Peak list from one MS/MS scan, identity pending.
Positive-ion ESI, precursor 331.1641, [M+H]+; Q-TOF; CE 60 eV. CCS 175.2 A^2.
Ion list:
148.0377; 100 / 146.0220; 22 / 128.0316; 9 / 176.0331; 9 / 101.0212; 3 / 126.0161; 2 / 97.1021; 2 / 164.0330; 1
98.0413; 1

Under [M+H]+, neutral M equals 331.1641 - 1.0073 = 330.1568 Da.
Of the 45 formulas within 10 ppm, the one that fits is C16H21F3N2O2 (+4.0 ppm, RDBE 6).
Fragment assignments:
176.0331 C7H5F3NO+, loss of C9H17NO
148.0377 C6H5F3N+, loss of C10H17NO2
146.0220 C6H3F3N+, loss of C10H19NO2
Give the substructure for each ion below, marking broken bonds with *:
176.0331 *Cn1cc(C(F)(F)F)ccc1=O
Top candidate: N-methyl-N-(4-methylcyclohexyl)-2-[2-oxo-5-(trifluoromethyl)-1,2-dihydropyridin-1-yl]acetamide, C16H21F3N2O2, SMILES CC1CCC(N(C)C(=O)Cn2cc(C(F)(F)F)ccc2=O)CC1
